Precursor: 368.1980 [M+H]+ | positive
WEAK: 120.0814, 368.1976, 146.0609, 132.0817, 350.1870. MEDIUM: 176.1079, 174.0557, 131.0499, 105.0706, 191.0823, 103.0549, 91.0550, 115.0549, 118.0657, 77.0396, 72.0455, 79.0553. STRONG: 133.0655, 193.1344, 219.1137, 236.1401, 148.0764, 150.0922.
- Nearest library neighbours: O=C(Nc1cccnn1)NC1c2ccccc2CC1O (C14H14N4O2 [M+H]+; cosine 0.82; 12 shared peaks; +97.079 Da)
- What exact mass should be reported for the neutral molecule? 367.1896
- Which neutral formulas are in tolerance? C21H25N3O3 (+3.1 ppm), C16H23F2N7O (-6.8 ppm), C15H30FN3O4S (-9.2 ppm); 47 CHNOPSFCl formulas within 10 ppm
- Candidate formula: C21H25N3O3
- Which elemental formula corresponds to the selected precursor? C21H26N3O3+
- Major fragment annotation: 219.1137 C12H15N2O2+; 193.1344 C11H17N2O+; 133.0655 C9H9O+
- Degrees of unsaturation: 11
- Compound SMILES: CN(C)C(=O)c1cccc(CCNC(=O)NC2c3ccccc3CC2O)c1
- Instrument: Bruker timsTOF Pro 2
- CE: 20/40/60 eV combined
- CCS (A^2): 185.0
